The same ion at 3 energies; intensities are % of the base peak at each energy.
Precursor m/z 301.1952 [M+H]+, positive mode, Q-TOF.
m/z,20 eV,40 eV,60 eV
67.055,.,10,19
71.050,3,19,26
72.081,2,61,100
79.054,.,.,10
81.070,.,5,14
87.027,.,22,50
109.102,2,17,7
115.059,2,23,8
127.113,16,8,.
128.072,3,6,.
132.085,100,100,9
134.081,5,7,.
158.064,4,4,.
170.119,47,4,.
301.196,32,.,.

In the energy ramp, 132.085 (C6H14NS+) starts as the base peak and 72.081 (C4H10N+) ends as it.
Fragments: 170.119 C9H16NO2+, 132.085 C6H14NS+, 127.113 C8H15O+, 115.059 C6H11S+, 109.102 C8H13+, 87.027 C4H7S+, 81.070 C6H9+, 72.081 C4H10N+
Formula: C15H28N2O2S
Smiles: CC(CCC1CCCO1)NC(=O)N1CCSC(C)(C)C1
Name: 2,2-dimethyl-N-[4-(oxolan-2-yl)butan-2-yl]thiomorpholine-4-carboxamide
